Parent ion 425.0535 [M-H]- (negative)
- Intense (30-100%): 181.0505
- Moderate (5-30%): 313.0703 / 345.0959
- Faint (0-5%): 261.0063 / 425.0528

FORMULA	C18H18O10S
SMILES	COC(=O)c1cc(OS(=O)(=O)O)cc(OC)c1C(=O)c1c(O)cc(C)cc1OC
INSTRUMENT	Orbitrap ID-X
COLLISION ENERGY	30% (normalized)
